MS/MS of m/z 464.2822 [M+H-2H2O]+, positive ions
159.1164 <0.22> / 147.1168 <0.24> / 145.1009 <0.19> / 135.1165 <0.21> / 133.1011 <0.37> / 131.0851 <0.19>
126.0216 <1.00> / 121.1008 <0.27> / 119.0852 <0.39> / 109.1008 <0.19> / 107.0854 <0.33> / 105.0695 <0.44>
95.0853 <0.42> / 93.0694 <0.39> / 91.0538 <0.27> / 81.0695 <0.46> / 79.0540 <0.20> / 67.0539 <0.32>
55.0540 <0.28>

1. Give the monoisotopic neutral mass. 499.2968
2. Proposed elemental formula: C26H45NO6S
3. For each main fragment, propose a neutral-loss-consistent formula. 126.0216 C2H8NO3S+; 105.0695 C8H9+; 95.0853 C7H11+; 93.0694 C7H9+; 81.0695 C6H9+
4. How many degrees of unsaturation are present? 5
5. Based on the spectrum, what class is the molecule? Lipids and lipid-like molecules > Steroids and steroid derivatives > Bile acids, alcohols and derivatives
6. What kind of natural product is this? Terpenoids > Steroids > Cholane steroids
7. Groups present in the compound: amide, alcohol, sulfonic acid, steroid-type tetracycle
8. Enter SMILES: CC(CCC(=O)NCCS(=O)(=O)O)C1CCC2C3C(O)CC4CC(O)CCC4(C)C3CCC12C
9. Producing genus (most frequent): Homo
10. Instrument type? Orbitrap ID-X
11. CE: NCE 60%
